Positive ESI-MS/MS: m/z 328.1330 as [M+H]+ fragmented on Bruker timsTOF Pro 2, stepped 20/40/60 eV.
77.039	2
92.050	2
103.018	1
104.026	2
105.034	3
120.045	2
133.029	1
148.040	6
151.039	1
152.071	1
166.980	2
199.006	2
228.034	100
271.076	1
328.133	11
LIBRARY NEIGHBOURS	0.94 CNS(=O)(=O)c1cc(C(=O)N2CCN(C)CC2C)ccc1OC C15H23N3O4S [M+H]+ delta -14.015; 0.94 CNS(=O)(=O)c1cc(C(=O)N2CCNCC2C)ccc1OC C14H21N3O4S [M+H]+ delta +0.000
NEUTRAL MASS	327.1253
CANDIDATE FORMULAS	C14H21N3O4S (+1.4 ppm), C16H23Cl2N3 (-3.6 ppm), C13H24F2NO2PS (+7.3 ppm), C11H23Cl2N5O2 (+8.7 ppm), C9H19F2N7O2S (-9.7 ppm); 50 CHNOPSFCl formulas within 10 ppm
FORMULA	C14H21N3O4S
FRAGMENTS	228.034 C9H10NO4S+, 148.040 C8H6NO2+, 105.034 C7H5O+
GROUPS	amide; methoxy; secondary amine; sulfonamide; benzene ring; piperazine
SMILES	CNS(=O)(=O)c1cc(C(=O)N2CCNC(C)C2)ccc1OC
